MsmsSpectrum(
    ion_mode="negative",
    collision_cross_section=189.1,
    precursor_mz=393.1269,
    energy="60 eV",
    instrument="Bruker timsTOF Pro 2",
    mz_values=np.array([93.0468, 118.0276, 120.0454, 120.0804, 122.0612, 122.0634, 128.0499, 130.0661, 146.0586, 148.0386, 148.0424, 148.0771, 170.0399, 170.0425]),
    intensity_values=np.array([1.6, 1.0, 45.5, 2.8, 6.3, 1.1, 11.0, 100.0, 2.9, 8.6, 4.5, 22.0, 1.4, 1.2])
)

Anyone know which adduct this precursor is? [M+HCOO]-. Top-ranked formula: C18H18F2N2O3. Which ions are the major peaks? 148.0771 C9H10NO-, 148.0386 C8H6NO2-, 130.0661 C9H8N-, 128.0499 C9H6N-, 122.0612 C7H8NO-, 120.0454 C7H6NO-. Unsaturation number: 10. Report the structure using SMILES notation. FC(F)Oc1cccc(CNC(=O)NC2c3ccccc3CC2O)c1.
